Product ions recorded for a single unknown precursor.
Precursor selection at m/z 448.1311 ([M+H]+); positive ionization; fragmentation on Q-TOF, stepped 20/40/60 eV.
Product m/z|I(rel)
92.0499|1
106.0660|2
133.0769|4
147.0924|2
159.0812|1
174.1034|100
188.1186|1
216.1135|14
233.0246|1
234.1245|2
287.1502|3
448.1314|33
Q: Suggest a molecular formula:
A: C21H23Cl2N5O2
Q: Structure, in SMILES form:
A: Cc1cc2nc(C)c(CCC(=O)N(C)CC(=O)Nc3ccc(Cl)c(Cl)c3)c(C)n2n1
